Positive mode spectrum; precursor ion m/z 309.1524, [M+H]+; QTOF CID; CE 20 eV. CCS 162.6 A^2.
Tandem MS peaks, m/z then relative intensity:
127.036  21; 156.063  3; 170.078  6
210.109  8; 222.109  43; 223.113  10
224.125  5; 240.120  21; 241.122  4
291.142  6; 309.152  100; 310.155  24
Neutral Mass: 308.1449
Fragments: 240.120 C13H16F2NO+; 222.109 C13H14F2N+; 127.036 C7H5F2+
Formula: C15H18F2N4O
Rdbe: 8
Name: 1-[(2,3-difluorophenyl)methyl]-3-[(1H-1,2,3-triazol-1-yl)methyl]piperidin-3-ol
Smiles: OC1(Cn2ccnn2)CCCN(Cc2cccc(F)c2F)C1
